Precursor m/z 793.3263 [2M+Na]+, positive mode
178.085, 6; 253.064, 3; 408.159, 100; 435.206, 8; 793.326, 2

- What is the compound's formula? C22H24FNO4
- Key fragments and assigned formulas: 178.085 C8H13NNaO2+
- Compound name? 3-(1-{3-fluoro-4'-methyl-[1,1'-biphenyl]-4-yl}-N-(oxan-4-yl)formamido)propanoic acid
- Enter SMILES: Cc1ccc(-c2ccc(C(=O)N(CCC(=O)O)C3CCOCC3)c(F)c2)cc1
- Instrument: Bruker timsTOF Pro 2
- CE: 20/40/60 eV combined
- Collision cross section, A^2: 282.0
